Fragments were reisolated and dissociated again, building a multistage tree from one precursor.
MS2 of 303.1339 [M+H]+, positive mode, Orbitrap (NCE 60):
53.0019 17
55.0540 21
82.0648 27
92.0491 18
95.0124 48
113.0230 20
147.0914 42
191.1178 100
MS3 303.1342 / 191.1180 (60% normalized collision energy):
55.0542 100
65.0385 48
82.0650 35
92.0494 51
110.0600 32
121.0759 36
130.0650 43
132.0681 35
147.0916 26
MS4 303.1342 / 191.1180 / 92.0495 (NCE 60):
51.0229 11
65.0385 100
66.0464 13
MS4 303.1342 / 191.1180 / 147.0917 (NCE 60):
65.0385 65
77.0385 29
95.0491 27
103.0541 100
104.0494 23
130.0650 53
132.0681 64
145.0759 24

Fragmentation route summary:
C16H19N2O4+, minus C5H4O3 gives C11H15N2O+, minus C5H9NO gives C6H6N+
C16H19N2O4+, minus C5H4O3 gives C11H15N2O+, minus C2H4O gives C9H11N2+
Question: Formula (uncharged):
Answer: C16H18N2O4
Question: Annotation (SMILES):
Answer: O=C1CCCCN1c1cccc(NC(=O)C2(C(=O)O)CC2)c1
